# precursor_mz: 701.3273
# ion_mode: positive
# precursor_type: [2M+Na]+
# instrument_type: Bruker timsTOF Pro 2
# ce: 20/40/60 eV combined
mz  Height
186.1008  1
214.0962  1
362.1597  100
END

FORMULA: C18H21N5O2
SMILES: Cn1ccnc1C1CCCN1CC(=O)N1CC(=O)Nc2ccccc21
